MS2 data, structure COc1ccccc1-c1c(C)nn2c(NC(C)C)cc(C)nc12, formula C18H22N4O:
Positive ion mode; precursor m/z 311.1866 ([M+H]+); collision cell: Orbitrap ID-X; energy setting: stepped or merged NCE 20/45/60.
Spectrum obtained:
M/Z|Intensity|assignment
311.187|100|C18H23N4O+
269.140|36|C15H17N4O+
254.116|51|C14H14N4O+
253.108|8|C14H13N4O+
239.093|9|
237.113|6|C14H13N4+
228.113|5|
213.090|11|
212.082|3|
197.095|5|
185.095|14|C11H11N3+
184.087|6|C11H10N3+
